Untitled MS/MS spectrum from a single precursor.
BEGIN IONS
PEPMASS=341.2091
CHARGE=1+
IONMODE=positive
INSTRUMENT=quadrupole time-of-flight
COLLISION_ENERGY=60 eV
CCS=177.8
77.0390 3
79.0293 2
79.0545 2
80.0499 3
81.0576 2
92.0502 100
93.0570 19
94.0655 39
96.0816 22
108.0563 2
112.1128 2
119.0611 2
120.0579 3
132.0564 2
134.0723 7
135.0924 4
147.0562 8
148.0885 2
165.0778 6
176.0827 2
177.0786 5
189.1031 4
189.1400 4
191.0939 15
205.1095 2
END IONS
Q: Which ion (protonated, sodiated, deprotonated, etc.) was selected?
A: [M+H]+
Q: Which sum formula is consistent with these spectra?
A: C18H24N6O
Q: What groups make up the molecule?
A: amide, tertiary amine, aniline nitrogen, pyridine, piperidine
Q: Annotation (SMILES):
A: CNC(=O)c1ccc(NCC2CCCN(Cc3cccnc3)C2)nn1
Q: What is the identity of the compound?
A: N-methyl-6-[({1-[(pyridin-3-yl)methyl]piperidin-3-yl}methyl)amino]pyridazine-3-carboxamide
